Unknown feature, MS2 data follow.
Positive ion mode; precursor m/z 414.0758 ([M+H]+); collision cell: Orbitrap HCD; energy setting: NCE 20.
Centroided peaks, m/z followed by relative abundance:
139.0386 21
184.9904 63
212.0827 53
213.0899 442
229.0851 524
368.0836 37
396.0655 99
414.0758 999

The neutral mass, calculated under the [M+H]+ assumption, is 414.0758 - 1.0073 = 413.0685 Da.
Of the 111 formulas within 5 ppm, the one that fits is C19H15N3O6S (+0.9 ppm, RDBE 14).
Fragment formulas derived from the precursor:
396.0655 C19H14N3O5S+, loss of water (H2O)
368.0836 C19H16N2O4S+, loss of a nitro radical (NO2)
212.0827 C12H10N3O+, loss of C7H6O5S
184.9904 C7H5O4S+, loss of C12H11N3O2
Matched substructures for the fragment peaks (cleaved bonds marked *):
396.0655 *C(=O)c1cccc(S(=O)(=O)Nc2cc(-c3cccnc3)c(C)cc2[N+](=O)[O-])c1
368.0836 *c1cc(C)c(-c2cccnc2)cc1NS(=O)(=O)c1cccc(C(=O)O)c1
212.0827 *Nc1cc(-c2cccnc2)c(C)cc1[N+](*)=O
184.9904 *S(=O)(=O)c1cccc(C(=O)O)c1
Verdict: Alofanib, formula C19H15N3O6S, SMILES Cc1cc([N+](=O)[O-])c(NS(=O)(=O)c2cccc(C(=O)O)c2)cc1-c1cccnc1.
